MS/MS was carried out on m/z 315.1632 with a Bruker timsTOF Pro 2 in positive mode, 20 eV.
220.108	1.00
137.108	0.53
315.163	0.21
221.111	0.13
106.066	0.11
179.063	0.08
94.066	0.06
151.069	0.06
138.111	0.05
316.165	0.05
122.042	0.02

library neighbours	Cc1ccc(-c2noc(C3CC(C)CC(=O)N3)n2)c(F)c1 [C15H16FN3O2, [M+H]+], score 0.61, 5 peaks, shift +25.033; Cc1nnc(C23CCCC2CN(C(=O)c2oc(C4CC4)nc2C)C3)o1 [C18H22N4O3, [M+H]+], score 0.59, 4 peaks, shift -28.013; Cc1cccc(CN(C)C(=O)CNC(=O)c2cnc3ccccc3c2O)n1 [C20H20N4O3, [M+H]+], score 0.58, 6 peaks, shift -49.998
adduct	[M+H]+
candidate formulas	C9H26N6O2S2 (+0.2 ppm), C14H20F2N4O2 (+1.6 ppm), C14H23FN4OS (-5.5 ppm), C14H29ClFO2P (-5.9 ppm), C13H22N4O5 (-9.9 ppm); 33 CHNOPSFCl formulas within 10 ppm
formula	C14H20F2N4O2
fragments	220.108 C11H14N3O2+; 179.063 C6H9F2N2O2+; 151.069 C5H9F2N2O+; 106.066 C4H9FNO+; 94.066 C6H8N+
groups	amide; urea; pyridine
smiles	C(Cc1ccccn1)N(C)C(=O)CNC(=O)N(C)CC(F)F
